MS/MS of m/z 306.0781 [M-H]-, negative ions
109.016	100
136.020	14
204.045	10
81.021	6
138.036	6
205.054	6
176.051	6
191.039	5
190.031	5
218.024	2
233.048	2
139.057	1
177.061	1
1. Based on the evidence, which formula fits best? C15H14FNO5
2. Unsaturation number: 9
3. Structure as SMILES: CCOc1ccc(CNC(=O)c2ccc(C(=O)O)o2)cc1F
4. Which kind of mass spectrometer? Bruker timsTOF Pro 2
5. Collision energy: 40 eV
6. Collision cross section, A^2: 194.6
